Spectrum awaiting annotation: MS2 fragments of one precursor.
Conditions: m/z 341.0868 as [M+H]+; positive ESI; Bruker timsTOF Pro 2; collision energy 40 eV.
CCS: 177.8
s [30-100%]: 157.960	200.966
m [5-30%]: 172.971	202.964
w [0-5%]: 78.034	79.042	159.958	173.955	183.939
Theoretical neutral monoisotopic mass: 340.0786. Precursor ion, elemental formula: C15H22BrN2O2+. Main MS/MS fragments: 200.966 C6H6BrN2O+, 172.971 C5H6BrN2+, 157.960 C5H5BrN+, 79.042 C5H5N+. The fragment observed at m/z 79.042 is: C5H5N+. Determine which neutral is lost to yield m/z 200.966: C9H16O. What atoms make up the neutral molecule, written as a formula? C15H21BrN2O2. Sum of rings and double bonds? 6. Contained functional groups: amide, alcohol, pyridine, aryl bromide. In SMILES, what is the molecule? CC(CO)(NC(=O)c1ccncc1Br)C1CCCCC1.
